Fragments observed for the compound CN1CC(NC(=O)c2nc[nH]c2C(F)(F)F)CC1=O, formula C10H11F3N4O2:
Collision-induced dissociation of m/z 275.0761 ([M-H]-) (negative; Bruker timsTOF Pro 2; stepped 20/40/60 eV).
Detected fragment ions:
# Dominant (>30%)
138.0110 [C5HFN3O-] 255.0703 [C10H9F2N4O2-] 275.0767 [C10H10F3N4O2-]
# Intermediate (5-30%)
135.0174 [C4H2F3N2-] 178.0232 [C5H3F3N3O-] 178.0423 [C8H5FN3O-] 215.0571 [C10H7N4O2-] 235.0637 [C10H8FN4O2-]
# Minor (<5%)
110.9993 200.0337
